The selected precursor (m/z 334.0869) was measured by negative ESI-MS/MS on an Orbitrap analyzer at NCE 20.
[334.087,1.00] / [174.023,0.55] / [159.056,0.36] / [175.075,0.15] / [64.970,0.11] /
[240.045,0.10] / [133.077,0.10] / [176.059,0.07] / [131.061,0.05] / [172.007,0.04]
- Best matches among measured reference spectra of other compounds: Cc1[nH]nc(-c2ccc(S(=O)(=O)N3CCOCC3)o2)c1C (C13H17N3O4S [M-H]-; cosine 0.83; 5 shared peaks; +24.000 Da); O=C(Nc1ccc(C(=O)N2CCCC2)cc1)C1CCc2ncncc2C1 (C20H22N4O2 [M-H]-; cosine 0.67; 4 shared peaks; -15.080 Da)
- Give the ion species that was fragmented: [M-H]-
- Monoisotopic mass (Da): 335.0940
- Possible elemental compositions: C13H11F2N7O2 (-0.2 ppm), C15H17N3O4S (+0.6 ppm), C15H14F5NO2 (-0.9 ppm), C12H18FN3O5S (-2.8 ppm), C12H15F6NO3 (-4.3 ppm); 43 CHNOPSFCl formulas within 5 ppm
- Neutral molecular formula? C15H17N3O4S
- Which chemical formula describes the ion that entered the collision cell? C15H16N3O4S-
- Major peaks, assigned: 174.023 C6H8NO3S-; 159.056 C9H7N2O-; 64.970 HO2S-
- Annotated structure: Cc1ccc(CNS(=O)(=O)c2ccc(-c3n[nH]c(C)c3C)o2)o1
- Title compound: 5-(3,4-DIMETHYL-1H-PYRAZOL-5-YL)-N-[(5-METHYLFURAN-2-YL)METHYL]FURAN-2-SULFONAMIDE
